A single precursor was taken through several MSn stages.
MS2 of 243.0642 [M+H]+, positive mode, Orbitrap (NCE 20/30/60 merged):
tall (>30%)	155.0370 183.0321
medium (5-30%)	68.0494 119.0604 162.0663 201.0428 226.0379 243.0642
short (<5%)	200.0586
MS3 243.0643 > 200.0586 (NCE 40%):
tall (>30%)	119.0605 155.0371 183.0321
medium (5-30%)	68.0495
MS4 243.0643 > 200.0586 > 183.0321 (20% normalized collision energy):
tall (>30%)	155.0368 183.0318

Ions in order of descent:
C9H12ClN4O2+ -(CHNO)-> C8H11ClN3O+ -(H3N)-> C8H8ClN2O+
Deduce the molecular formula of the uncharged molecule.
C9H11ClN4O2
Compound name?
Tipiracil
Structural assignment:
N=C1CCCN1Cc1nc(O)nc(O)c1Cl
